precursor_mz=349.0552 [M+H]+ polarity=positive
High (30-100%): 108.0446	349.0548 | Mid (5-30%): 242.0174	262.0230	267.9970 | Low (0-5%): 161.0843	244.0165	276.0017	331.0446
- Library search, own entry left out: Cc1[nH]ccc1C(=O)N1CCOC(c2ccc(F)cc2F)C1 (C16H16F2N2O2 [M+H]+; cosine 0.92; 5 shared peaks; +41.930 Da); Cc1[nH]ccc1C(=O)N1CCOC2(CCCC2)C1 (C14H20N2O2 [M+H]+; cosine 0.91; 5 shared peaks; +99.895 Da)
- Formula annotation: C16H17BrN2O2
- Predicted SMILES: Cc1[nH]ccc1C(=O)N1CCOC(c2ccccc2Br)C1
- MS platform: Bruker timsTOF Pro 2
- CE: 20 eV
- Collision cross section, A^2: 169.9
